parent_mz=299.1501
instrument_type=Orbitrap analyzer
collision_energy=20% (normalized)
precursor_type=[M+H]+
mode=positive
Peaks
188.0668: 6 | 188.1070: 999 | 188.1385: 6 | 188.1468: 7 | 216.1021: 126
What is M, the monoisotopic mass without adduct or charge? 298.1430
Formulas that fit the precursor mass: C12H23FO7 (+0.1 ppm), C16H18N4O2 (-0.5 ppm), C10H24Cl2N6 (-3.8 ppm), C15H22O6 (+4.0 ppm), C9H15FN10O (+4.7 ppm); 16 CHNOPSFCl formulas within 5 ppm
Which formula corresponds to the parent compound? C16H18N4O2
Which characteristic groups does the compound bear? amide, lactam, benzene ring, pyrazole
Candidate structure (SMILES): CC(C)C(C(=O)Nc1cn[nH]c1)N1Cc2ccccc2C1=O
